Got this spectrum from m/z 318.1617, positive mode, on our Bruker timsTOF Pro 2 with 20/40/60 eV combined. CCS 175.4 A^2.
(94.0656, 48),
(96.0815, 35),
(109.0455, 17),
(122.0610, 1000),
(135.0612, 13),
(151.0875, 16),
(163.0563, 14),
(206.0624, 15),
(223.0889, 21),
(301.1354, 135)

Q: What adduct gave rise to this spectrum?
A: [M+H]+
Q: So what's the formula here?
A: C17H20FN3O2
Q: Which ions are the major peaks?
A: 301.1354 C17H18FN2O2+; 96.0815 C6H10N+; 94.0656 C6H8N+
Q: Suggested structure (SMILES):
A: Cc1ccc(C(=O)NCC(Cc2ccc(F)cc2)C(N)=O)n1C
Q: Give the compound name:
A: 3-[(1,5-dimethyl-1H-pyrrol-2-yl)formamido]-2-[(4-fluorophenyl)methyl]propanamide
